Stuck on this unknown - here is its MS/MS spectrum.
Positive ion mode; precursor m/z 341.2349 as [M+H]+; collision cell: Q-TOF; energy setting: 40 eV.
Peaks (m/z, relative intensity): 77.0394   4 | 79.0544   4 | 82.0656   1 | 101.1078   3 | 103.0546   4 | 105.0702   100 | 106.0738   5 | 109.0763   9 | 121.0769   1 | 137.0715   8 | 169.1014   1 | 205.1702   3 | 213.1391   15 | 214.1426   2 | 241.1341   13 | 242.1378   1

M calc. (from [M+H]+): 341.2349 - 1.0073 = 340.2276 Da
Only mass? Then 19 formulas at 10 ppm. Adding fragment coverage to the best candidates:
C18H33N2O2P -1.0 ppm, 82%
C20H28N4O +3.9 ppm, 93%
C13H25FN10 +8.4 ppm, 80%
C20H28N4O accounts for the largest share of fragment intensity and is selected (+3.9 ppm, RDBE 9).
Going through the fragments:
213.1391 C14H17N2+, loss of C6H12N2O
137.0715 C7H9N2O+, loss of C13H20N2
109.0763 C6H9N2+, loss of C14H20N2O
105.0702 C8H9+, loss of C12H20N4O
103.0546 C8H7+, loss of C12H22N4O
79.0544 C6H7+, loss of C14H22N4O
77.0394 C6H5+, loss of C14H24N4O; phenyl
Substructures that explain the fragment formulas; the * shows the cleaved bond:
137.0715 *C(=O)Cn1nc(C)cc1C
109.0763 *Cn1nc(C)cc1C
105.0702 *Cc1ccccc1C
103.0546 *Cc1ccccc1C
Spectrum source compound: Cc1cc(C)n(CC(=O)N2CCCN(Cc3ccccc3C)CC2)n1, C20H28N4O.
